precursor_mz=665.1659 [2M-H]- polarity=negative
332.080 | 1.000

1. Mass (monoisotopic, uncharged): 333.0880
2. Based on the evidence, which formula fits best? C16H16ClN3O3
3. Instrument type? Bruker timsTOF Pro 2
4. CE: 20 eV
5. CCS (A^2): 246.3
